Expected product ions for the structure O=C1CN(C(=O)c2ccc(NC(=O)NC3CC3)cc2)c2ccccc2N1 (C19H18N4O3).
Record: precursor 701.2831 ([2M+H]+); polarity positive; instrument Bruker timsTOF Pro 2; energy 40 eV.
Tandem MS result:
120.044 3 C7H6NO+
146.023 3 C8H4NO2+
203.081 34 C11H11N2O2+
294.087 16 C16H12N3O3+
351.145 100 C19H19N4O3+
Collision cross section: 255.4
